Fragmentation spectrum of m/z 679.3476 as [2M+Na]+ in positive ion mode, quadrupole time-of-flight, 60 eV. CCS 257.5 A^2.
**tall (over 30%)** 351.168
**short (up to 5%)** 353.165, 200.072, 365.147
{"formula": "C19H24N2O3", "smiles": "COc1cccc(-c2c[nH]cc2C(=O)N2CC(C)OC(C)(C)C2)c1"}
